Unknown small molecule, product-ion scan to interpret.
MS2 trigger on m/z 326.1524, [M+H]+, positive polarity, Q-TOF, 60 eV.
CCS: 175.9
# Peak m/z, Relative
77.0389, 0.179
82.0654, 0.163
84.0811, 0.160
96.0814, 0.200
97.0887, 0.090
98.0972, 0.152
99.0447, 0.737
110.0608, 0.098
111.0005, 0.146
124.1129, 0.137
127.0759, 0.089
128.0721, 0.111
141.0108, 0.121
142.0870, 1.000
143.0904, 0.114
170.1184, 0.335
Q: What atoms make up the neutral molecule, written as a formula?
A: C17H24ClNO3
Q: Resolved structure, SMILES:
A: CCOC(=O)C1CCCN(CCCOc2ccccc2Cl)C1
